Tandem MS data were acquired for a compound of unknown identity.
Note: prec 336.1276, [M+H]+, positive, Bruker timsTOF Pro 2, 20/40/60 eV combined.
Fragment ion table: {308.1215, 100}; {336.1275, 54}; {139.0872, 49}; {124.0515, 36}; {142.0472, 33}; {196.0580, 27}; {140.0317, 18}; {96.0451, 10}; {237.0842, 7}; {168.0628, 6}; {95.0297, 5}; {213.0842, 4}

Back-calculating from [M+H]+, 336.1276 - 1.0073 yields a neutral mass of 335.1203 Da.
Accurate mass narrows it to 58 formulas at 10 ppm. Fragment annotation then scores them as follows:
C12H16F3N5O3 -0.6 ppm, 100%
C13H20F2N3O3P -2.1 ppm, 100%
C15H15F2N5O2 +2.8 ppm, 100%
C9H17F4N5O4 -4.0 ppm, 98%
C10H21F3N3O4P -5.5 ppm, 98%
Both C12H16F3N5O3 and C15H15F2N5O2 rationalize the MS/MS pattern to the same extent, and the correct formula is C15H15F2N5O2 (+2.8 ppm, RDBE 10).
Interpreting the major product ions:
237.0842 C12H11F2N2O+, loss of C3H5N3O
213.0842 C10H11F2N2O+, loss of C5H5N3O
196.0580 C10H8F2NO+, loss of C5H8N4O
168.0628 C9H8F2N+, loss of C6H8N4O2
142.0472 C7H6F2N+, loss of C8H10N4O2
140.0317 C7H4F2N+, loss of C8H12N4O2
The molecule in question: N-[1-(2,6-difluorophenyl)-2-oxopyrrolidin-3-yl]-2-(1-methyl-1H-1,2,3-triazol-5-yl)acetamide (C15H15F2N5O2), SMILES Cn1nncc1CC(=O)NC1CCN(c2c(F)cccc2F)C1=O.
